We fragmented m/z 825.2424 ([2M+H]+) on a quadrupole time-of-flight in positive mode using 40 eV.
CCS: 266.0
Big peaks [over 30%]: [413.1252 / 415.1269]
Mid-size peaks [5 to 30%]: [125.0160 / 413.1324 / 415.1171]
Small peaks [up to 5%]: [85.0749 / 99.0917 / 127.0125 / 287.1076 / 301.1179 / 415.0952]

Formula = C22H21ClN2O4
Precursor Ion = C44H43Cl2N4O8+
Smiles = O=C(COc1ccc2ccc(=O)oc2c1)N1CCN(Cc2ccc(Cl)cc2)CC1
Name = 7-(2-{4-[(4-chlorophenyl)methyl]piperazin-1-yl}-2-oxoethoxy)-2H-chromen-2-one
